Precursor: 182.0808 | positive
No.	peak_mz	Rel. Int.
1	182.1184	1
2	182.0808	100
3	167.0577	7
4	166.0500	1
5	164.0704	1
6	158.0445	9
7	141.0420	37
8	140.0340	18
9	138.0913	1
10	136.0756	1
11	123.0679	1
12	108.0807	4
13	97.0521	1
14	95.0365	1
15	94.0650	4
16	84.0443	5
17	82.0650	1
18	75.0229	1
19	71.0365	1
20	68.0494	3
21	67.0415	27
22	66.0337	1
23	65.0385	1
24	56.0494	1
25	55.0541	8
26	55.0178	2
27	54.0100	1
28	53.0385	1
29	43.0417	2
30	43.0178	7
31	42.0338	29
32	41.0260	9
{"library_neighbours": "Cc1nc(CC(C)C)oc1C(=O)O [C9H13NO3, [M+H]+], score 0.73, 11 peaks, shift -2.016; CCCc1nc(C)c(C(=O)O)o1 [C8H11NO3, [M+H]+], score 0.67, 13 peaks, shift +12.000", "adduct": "[M+H]+", "candidate_formulas": "C7H13F2NS (-0.8 ppm), C9H11NO3 (-2.0 ppm), C4H12ClN5O (+2.7 ppm)", "formula": "C9H11NO3", "precursor_ion": "C9H12NO3+", "smiles": "Cc1nc(CC2CC2)oc1C(=O)O", "instrument": "Orbitrap ID-X, MSn scans merged into one pseudo-MS2", "collision_energy": "merged NCE 20/30/40/45/60"}
